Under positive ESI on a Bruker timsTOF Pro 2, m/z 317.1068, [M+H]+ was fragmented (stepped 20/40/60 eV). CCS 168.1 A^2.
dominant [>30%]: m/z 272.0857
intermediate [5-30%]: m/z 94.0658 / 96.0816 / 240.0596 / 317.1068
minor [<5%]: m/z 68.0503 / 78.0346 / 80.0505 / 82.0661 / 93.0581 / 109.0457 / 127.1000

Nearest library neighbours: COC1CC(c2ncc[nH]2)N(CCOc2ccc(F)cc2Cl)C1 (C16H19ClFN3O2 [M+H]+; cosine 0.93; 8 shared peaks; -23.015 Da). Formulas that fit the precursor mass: C14H18ClFN2O3 (+1.7 ppm), C13H21N2O3PS (-4.8 ppm), C12H22F2O3S2 (+5.3 ppm), C9H16ClF3N6O (-9.8 ppm); 59 CHNOPSFCl formulas within 10 ppm. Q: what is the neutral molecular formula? C14H18ClFN2O3. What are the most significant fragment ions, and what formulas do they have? 272.0857 C13H16ClFNO2+, 240.0596 C12H12ClFNO+, 96.0816 C6H10N+. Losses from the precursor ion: CH3NO (formamide (or NH3 + CO)) to 272.0857. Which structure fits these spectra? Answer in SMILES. COC1CC(C(N)=O)N(CCOc2ccc(F)cc2Cl)C1.
